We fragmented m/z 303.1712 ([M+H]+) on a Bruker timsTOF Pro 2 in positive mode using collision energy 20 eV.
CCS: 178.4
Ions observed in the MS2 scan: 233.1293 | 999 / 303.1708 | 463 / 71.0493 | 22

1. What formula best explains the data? C17H22N2O3
2. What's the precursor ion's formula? C17H23N2O3+
3. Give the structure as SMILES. C1CCC12CCN(C(=O)c1ccnc(OC3CCOC3)c1)C2
